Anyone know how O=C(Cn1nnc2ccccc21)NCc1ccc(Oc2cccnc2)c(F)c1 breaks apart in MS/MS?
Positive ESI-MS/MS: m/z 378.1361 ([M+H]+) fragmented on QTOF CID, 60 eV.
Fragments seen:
# Abundant
78.035, 79.042, 202.067 [C12H9FNO+], 217.077 [C12H10FN2O+]
# Less abundant
174.072 [C11H9FN+], 125.040 [C7H6FO+], 154.066 [C8H9FNO+], 140.051 [C7H7FNO+]
